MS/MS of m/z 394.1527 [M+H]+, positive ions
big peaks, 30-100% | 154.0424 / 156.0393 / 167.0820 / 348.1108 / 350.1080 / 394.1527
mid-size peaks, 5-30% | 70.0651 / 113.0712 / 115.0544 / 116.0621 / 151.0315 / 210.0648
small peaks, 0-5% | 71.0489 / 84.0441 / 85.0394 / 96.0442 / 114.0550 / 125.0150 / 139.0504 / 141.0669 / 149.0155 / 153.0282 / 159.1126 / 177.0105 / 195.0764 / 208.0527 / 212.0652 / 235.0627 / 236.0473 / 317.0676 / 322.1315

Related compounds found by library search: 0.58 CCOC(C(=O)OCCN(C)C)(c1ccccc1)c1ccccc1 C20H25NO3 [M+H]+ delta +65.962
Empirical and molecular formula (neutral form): C19H24ClN3O4
Formula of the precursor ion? C19H25ClN3O4+
Which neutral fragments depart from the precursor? C2H6O (ethanol) to 348.1108
Any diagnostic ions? 70.0651 = pyrrolinium (proline/pyrrolidine immonium)
Proposed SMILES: CCOC(=O)N1CCC(NC(=O)C2CC(=O)N(C)C2c2cccc(Cl)c2)C1
Assigned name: ethyl 3-[2-(3-chlorophenyl)-1-methyl-5-oxopyrrolidine-3-amido]pyrrolidine-1-carboxylate
Instrument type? Bruker timsTOF Pro 2
CE: 20/40/60 eV combined
Collision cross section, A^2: 190.2
